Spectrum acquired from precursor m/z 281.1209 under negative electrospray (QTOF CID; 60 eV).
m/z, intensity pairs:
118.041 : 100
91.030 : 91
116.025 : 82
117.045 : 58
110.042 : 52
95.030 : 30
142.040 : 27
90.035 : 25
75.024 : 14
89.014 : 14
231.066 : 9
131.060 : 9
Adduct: [M-H]-
Formula: C16H15FN4
Smiles: N#Cc1ccc(NC2CCN(c3ccccc3F)C2)nc1
